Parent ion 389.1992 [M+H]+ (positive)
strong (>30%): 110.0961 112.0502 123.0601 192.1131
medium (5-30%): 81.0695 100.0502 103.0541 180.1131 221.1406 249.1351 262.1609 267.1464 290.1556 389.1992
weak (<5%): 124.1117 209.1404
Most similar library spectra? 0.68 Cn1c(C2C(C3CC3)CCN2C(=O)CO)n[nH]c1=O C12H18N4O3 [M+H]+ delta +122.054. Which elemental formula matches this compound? C20H25FN4O3. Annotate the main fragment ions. 192.1131 C10H14N3O+; 123.0601 C8H8F+; 110.0961 C7H12N+. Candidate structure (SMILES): n1(C)c(C2C(C3CC3)CCN2C(=O)COCCc2cccc(F)c2)n[nH]c1=O. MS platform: Orbitrap ID-X. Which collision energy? 30% (normalized).
